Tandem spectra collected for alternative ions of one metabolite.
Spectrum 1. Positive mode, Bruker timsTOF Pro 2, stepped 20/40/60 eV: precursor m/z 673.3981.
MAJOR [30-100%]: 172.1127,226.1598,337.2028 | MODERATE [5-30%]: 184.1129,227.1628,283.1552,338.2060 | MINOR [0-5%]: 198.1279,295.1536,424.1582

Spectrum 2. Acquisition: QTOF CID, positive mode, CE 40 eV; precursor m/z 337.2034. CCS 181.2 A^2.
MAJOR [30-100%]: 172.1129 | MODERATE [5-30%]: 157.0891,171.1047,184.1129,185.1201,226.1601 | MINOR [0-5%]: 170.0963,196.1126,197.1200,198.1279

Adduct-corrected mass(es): 336.1954 from 673.3981 as [2M+H]+; 336.1961 from 337.2034 as [M+H]+.
State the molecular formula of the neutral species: C20H24N4O
What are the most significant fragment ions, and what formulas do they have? from the [2M+H]+ precursor, 337.2028 C20H25N4O+, 283.1552 C16H19N4O+, 172.1127 C12H14N+
Deduced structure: Cc1ccc2c(CCNC(=O)c3ccnn3C3CCC3)cn(C)c2c1
Identified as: 1-cyclobutyl-N-[2-(1,6-dimethyl-1H-indol-3-yl)ethyl]-1H-pyrazole-5-carboxamide
